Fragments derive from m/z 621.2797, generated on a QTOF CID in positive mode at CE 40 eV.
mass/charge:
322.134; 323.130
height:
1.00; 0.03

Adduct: [2M+Na]+. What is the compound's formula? C14H19F2N3O2. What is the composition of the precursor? C28H38F4N6NaO4+. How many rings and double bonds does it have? 6.
